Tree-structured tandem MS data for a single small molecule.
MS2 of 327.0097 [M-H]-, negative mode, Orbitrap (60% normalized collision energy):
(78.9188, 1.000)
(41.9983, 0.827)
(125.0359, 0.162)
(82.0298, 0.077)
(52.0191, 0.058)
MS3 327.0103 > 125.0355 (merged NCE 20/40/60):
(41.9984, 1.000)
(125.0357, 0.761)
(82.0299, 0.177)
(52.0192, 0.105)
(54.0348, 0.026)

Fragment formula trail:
C11H12BrN4O3- -(C6H7BrN2O)-> C5H5N2O2-
FORMULA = C11H13BrN4O3
SMILES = Cn1cc(Br)cc(NC(=O)NC2(C(N)=O)CC2)c1=O
